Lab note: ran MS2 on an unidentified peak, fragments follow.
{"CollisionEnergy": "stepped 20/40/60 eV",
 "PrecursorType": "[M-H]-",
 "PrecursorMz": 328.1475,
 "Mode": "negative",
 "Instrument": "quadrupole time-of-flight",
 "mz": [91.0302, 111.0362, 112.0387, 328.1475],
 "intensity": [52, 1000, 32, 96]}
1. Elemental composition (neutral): C18H20FN3O2
2. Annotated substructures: urea, benzene ring, pyridine, aryl fluoride
3. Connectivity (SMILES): O=C(NCc1ccccc1OC1CCCC1)Nc1ccncc1F
